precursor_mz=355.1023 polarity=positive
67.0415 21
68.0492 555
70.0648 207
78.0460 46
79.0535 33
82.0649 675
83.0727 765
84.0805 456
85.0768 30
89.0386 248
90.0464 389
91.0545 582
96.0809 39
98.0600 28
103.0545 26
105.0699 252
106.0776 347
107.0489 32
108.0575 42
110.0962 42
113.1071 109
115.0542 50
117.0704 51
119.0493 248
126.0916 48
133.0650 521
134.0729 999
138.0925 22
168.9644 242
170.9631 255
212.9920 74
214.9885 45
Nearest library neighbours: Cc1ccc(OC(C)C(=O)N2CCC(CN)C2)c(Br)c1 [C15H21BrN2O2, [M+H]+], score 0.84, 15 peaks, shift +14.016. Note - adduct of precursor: [M+H]+. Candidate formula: C16H23BrN2O2. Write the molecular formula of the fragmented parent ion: C16H24BrN2O2+. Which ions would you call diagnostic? 84.0805 = tetrahydropyridinium (piperidine type). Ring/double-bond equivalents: 6. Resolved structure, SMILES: O=C(C(C)Oc1ccc(C)cc1Br)N1CCC(NC)CC1. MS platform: Bruker timsTOF Pro 2. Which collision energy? 60 eV. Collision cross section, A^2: 170.5.
